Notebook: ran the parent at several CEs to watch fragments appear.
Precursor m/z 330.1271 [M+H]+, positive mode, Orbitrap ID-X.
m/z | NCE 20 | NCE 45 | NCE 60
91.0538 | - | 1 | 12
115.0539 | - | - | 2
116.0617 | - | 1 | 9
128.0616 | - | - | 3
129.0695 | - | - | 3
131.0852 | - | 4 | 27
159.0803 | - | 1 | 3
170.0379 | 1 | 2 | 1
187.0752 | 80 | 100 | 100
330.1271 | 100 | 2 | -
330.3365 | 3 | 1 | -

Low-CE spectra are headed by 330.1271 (C17H20N3O2S+); high-CE spectra are headed by 187.0752 (C12H11O2+).
Q: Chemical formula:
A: C17H19N3O2S
Q: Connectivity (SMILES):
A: CCCc1nnc(NC(=O)c2oc3cc(C)c(C)cc3c2C)s1
